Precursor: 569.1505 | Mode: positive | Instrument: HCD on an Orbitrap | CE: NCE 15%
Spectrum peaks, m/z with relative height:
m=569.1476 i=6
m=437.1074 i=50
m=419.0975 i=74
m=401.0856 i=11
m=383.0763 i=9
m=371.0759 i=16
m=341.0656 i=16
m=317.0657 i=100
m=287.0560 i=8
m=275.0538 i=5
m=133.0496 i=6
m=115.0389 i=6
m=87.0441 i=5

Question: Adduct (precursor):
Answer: [M+H]+
Question: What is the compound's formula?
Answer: C25H28O15
Question: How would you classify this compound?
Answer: 1-benzopyrans
Question: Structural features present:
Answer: phenol, alcohol, methoxy, benzene ring
Question: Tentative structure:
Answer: C1OC(OCC2OC(c3c(O)cc4oc5cc(O)c(OC)cc5c(=O)c4c3O)C(O)C(O)C2O)C(O)C1(O)CO
Question: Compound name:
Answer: Polygalaxanthone III
Question: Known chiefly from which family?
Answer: Polygalaceae
